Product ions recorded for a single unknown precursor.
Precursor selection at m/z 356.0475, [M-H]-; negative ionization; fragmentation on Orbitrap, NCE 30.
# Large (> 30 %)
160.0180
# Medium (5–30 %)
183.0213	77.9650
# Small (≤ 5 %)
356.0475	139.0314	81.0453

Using [M-H]-, the arithmetic 356.0475 + 1.0073 gives 357.0548 Da for M.
Taking C14H16ClN3O4S from the 67 candidates at 5 ppm (-0.6 ppm error, RDBE 8).
Product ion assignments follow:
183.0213 C9H8ClO2-, loss of C5H7N3O2S
160.0180 C4H6N3O2S-, loss of C10H9ClO2
77.9650 NO2S-, loss of C14H15ClN2O2
Fragment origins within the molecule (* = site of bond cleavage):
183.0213 *C(Cc1cccc(Cl)c1)C(=O)O
160.0180 *NS(=O)(=O)c1cnn(C)c1
77.9650 *NS(*)(=O)=O
Taken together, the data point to Cn1cc(S(=O)(=O)NCC(Cc2cccc(Cl)c2)C(=O)O)cn1 (C14H16ClN3O4S).
